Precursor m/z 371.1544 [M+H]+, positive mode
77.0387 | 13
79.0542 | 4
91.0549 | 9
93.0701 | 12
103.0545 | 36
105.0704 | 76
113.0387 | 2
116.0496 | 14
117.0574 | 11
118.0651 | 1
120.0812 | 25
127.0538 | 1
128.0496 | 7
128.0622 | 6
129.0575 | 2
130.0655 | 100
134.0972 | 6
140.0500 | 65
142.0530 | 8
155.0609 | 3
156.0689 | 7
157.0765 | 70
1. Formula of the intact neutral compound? C19H22N4O2S
2. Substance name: N-methyl-1-[2-({[(3-phenyl-1H-pyrazol-4-yl)methyl]amino}methyl)phenyl]methanesulfonamide
3. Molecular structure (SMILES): CNS(=O)(=O)Cc1ccccc1CNCc1c[nH]nc1-c1ccccc1
4. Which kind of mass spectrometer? Bruker timsTOF Pro 2
5. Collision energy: 60 eV
6. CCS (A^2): 185.4
